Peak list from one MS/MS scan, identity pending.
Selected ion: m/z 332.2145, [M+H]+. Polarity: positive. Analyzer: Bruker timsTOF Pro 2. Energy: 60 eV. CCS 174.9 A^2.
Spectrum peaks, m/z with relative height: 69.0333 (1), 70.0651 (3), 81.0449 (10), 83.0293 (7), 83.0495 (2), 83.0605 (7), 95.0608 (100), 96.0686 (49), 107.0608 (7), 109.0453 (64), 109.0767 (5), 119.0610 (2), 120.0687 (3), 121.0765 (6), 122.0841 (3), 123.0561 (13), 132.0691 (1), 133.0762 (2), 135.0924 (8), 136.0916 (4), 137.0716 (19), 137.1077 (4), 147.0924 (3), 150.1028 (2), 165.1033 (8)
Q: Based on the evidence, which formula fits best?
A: C19H26FN3O
Q: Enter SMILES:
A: c1(CCC(C)NC2CCCOC2c2nccn2C)ccccc1F
Q: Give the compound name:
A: (2S,3S)-N-[4-(2-fluorophenyl)butan-2-yl]-2-(1-methyl-1H-imidazol-2-yl)oxan-3-amine
